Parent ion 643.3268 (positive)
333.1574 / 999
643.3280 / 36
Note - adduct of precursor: [2M+Na]+
Top-ranked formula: C19H22N2O2
Top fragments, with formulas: 333.1574 C19H22N2NaO2+
MS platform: Bruker timsTOF Pro 2
Which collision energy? stepped 20/40/60 eV
Collision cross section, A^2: 252.4
